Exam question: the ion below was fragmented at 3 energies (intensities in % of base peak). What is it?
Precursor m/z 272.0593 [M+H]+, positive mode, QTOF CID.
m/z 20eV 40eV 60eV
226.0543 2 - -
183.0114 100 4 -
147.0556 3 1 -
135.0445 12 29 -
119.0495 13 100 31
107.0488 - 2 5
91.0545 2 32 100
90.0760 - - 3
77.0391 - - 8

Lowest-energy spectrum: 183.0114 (C8H7O3S+) on top. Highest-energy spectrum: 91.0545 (C7H7+) on top.
Q: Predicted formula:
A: C11H13NO5S
Q: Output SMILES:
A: CN(CC(=O)O)S(=O)(=O)c1ccc2c(c1)CCO2
